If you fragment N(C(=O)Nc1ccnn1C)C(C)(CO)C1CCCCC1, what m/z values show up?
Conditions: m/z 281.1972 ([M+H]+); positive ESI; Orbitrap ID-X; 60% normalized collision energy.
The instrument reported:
MINOR, up to 5%: m/z 57.045; 71.060; 83.048; 96.056
MODERATE, 5 to 30%: m/z 81.045; 81.070
MAJOR, over 30%: m/z 98.072; 124.051
